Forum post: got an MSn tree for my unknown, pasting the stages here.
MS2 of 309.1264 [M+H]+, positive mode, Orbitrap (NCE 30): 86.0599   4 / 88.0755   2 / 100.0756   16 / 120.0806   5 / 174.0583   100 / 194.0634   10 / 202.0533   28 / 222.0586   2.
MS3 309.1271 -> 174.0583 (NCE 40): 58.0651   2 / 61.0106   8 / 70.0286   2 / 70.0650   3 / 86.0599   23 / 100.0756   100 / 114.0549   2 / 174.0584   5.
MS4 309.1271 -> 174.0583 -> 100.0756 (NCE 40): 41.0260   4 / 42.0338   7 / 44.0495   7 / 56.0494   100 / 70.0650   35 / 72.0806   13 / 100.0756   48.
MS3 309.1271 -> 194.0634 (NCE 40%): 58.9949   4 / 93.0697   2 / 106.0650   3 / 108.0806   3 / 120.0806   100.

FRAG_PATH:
C15H21N2O3S+ -(C8H9NO)-> C7H12NO2S+ -(C2H2OS)-> C5H10NO+
C15H21N2O3S+ -(C5H9NO2)-> C10H12NOS+
formula	C15H20N2O3S
smiles	Cc1ccc(NC(=O)CSCC(=O)N2CCOCC2)cc1
